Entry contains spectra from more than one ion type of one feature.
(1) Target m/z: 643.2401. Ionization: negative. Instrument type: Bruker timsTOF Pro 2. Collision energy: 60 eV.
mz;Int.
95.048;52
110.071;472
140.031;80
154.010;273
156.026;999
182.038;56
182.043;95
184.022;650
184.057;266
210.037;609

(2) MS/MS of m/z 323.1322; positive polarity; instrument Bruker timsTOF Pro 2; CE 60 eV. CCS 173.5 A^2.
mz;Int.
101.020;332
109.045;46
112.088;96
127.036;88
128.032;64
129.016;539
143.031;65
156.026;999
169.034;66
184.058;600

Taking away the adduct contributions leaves 322.1237 from 643.2401 as [2M-H]-, 322.1249 from 323.1322 as [M+H]+.
- what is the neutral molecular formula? C15H16F2N4O2
- Peak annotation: from the [2M-H]- precursor, 156.026 C7H4F2NO-, 140.031 C7H4F2N-, 110.071 C5H8N3-
- SMILES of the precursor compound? c12cc(F)c(F)cc1OCCN2CC(=O)Nc1cc(C)nn1C
